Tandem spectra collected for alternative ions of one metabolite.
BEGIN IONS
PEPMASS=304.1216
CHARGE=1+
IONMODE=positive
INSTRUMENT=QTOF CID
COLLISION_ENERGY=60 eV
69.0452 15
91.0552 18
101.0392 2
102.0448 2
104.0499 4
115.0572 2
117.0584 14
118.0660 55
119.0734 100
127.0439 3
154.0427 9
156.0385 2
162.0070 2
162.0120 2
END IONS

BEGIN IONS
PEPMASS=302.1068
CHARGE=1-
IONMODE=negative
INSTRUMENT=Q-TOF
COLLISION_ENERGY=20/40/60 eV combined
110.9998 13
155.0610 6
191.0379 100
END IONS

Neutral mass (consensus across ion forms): 303.1143 from 304.1216 as [M+H]+; 303.1141 from 302.1068 as [M-H]-
{"formula": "C16H18ClN3O", "fragments": "from the [M+H]+ precursor, 119.0734 C8H9N+; 118.0660 C8H8N+; 117.0584 C8H7N+; 91.0552 C7H7+; 69.0452 C3H5N2+", "smiles": "C(C=C)CC(=O)NCC(c1ccc(Cl)cc1)n1ccnc1"}
